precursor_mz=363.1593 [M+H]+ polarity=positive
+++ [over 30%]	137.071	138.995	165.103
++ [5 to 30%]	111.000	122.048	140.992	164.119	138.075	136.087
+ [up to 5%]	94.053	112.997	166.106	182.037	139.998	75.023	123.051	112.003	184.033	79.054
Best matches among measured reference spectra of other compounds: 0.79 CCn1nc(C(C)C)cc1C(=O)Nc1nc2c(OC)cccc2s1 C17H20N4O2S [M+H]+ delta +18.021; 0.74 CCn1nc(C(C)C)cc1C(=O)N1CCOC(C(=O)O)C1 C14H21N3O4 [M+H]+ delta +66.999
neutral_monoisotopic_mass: 362.1510
Which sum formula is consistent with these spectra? C18H23ClN4O2
Which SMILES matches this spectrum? CCn1nc(C(C)C)cc1C(=O)NCCNC(=O)c1ccccc1Cl
Which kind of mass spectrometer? Bruker timsTOF Pro 2
Which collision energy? 60 eV
CCS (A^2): 190.6
